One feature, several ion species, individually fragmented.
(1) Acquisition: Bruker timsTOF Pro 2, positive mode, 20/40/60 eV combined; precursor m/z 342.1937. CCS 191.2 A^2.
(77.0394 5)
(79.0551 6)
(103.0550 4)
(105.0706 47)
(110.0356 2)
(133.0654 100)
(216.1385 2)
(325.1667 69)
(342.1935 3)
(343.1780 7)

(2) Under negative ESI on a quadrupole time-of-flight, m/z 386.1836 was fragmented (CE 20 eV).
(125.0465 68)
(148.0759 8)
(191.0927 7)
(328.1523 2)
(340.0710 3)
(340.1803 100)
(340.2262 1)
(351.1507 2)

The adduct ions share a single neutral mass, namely 341.1864 from 342.1937 as [M+H]+; 341.1854 from 386.1836 as [M+HCOO]-.
Formula: C18H23N5O2
Fragments: from the [M+H]+ precursor, 325.1667 C18H21N4O2+, 133.0654 C9H9O+, 105.0706 C8H9+, 103.0550 C8H7+, 77.0394 C6H5+
Smiles: n1cn(C2CCN(C(=O)c3c(C)cccc3C)CC2)c(N)c1C(N)=O
Name: 5-amino-1-[1-(2,6-dimethylbenzoyl)piperidin-4-yl]-1H-imidazole-4-carboxamide
